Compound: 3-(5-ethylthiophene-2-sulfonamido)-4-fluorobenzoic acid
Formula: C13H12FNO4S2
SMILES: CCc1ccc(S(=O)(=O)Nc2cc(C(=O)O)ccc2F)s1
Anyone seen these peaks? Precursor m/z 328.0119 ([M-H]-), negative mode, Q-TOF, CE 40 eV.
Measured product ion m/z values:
111.028 100
109.034 31
284.023 26
174.989 19
185.030 17
328.013 12
125.029 9
268.998 9
Collision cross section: 169.3
